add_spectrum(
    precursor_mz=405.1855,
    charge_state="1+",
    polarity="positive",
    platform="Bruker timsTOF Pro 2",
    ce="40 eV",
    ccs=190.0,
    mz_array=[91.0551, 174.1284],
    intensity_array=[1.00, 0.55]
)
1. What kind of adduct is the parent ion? [M+H]+
2. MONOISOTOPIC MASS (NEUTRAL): 404.1770
3. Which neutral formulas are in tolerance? C16H23F3N6O3 (-0.4 ppm), C13H30ClFN6O3S (+2.4 ppm), C21H28N2O4S (+3.1 ppm), C18H30ClFN4OS (-7.6 ppm), C19H27F3N2O2S (+9.1 ppm); 127 CHNOPSFCl formulas within 10 ppm
4. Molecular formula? C21H28N2O4S
5. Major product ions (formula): 174.1284 C12H16N+, 91.0551 C7H7+
6. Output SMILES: COc1cccc(OC)c1S(=O)(=O)N(C)C1CCN(Cc2ccccc2)CC1
